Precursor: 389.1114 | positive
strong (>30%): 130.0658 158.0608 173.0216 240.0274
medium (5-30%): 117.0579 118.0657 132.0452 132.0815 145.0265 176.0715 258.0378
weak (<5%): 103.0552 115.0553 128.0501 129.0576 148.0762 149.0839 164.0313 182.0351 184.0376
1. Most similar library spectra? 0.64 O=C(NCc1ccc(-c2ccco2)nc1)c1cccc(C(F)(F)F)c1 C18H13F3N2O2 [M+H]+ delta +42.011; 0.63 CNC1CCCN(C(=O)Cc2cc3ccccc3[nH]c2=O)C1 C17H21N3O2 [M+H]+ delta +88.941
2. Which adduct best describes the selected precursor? [M+H]+
3. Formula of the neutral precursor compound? C20H15F3N2O3
4. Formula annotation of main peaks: 240.0274 C11H5F3NO2+; 184.0376 C9H5F3N+; 145.0265 C7H4F3+
5. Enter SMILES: FC(F)(F)c1ccccc1-c1cc(C(=O)N2CC(CO)c3ccccc32)no1
6. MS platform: Bruker timsTOF Pro 2
7. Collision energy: 40 eV
8. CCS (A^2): 184.1
